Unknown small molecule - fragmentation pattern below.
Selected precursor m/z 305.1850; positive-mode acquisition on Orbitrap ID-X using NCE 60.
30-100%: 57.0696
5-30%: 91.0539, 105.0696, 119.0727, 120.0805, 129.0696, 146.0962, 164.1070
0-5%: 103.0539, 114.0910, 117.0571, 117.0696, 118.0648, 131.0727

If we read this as [M+H]+, the neutral should be 305.1850 - 1.0073 = 304.1777 Da.
5 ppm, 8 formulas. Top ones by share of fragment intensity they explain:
C11H25N6O2P +0.2 ppm, 85%
C10H21FN8O2 +1.9 ppm, 87%
C15H26F2N2S -2.5 ppm, 72%
C17H24N2O3 -3.2 ppm, 100%
C15H23F3N2O +4.9 ppm, 85%
Fragments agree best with C17H24N2O3, which has 7 rings plus double bonds and a -3.2 ppm error.
Observed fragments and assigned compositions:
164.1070 C10H14NO+, loss of C7H11NO2
129.0696 C10H9+, loss of C7H16N2O3
120.0805 C8H10N+, loss of C9H15NO3
119.0727 C8H9N+, loss of C9H16NO3
105.0696 C8H9+, loss of C9H16N2O3
91.0539 C7H7+, loss of C10H18N2O3; benzyl/tropylium
57.0696 C4H9+, loss of C13H16N2O3; butyl cation
Cleavage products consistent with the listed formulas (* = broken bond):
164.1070 *N1CCOC(c2ccccc2)C1
105.0696 *CC(*)c1ccccc1
91.0539 *C(*)c1ccccc1
57.0696 *C(C)(C)C
Our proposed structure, c1cccc(C2CN(C(=O)CNC(=O)C(C)(C)C)CCO2)c1, matches the formula C17H24N2O3.
